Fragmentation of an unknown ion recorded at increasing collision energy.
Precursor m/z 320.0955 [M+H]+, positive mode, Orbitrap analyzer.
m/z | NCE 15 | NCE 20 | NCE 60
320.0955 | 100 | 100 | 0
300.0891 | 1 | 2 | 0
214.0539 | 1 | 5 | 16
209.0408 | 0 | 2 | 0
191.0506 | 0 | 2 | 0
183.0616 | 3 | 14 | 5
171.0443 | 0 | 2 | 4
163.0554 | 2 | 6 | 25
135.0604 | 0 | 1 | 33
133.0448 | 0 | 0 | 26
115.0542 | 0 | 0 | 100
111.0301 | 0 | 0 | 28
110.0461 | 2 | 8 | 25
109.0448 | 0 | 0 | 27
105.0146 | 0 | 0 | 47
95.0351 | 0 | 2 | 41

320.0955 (C14H12F2N5O2+) dominates at low energy and 115.0542 (C9H7+) at high energy.
- Anyone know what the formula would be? C14H11F2N5O2
- Identify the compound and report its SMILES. FC(F)C1Oc2ccccc2CC1c1nc(-c2ncn[nH]2)no1
